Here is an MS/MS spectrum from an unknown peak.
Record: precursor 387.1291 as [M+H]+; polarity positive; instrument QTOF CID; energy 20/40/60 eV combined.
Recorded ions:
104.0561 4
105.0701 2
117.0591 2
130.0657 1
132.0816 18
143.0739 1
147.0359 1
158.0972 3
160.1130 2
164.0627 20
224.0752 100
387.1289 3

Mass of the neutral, [M+H]+ basis: 387.1291 - 1.0073 = 386.1218 Da
For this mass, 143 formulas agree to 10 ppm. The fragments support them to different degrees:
C20H23N2O2PS +0.1 ppm, 100%
C12H19N8O5P +0.6 ppm, 100%
C19H19FN4O2S +1.4 ppm, 100%
C11H15FN10O5 +1.9 ppm, 100%
C14H14F4N8O -2.2 ppm, 100%
Coverage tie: C19H19FN4O2S and C12H19N8O5P. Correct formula C19H19FN4O2S, mass error +1.4 ppm, RDBE 12.
Assigned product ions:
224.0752 C11H14NO2S+, loss of C8H6FN3
164.0627 C8H7FN3+, loss of C11H13NO2S
In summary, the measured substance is CC(Nc1ncnc2c(F)cccc12)c1ccc(N2CCCS2(=O)=O)cc1, of composition C19H19FN4O2S.
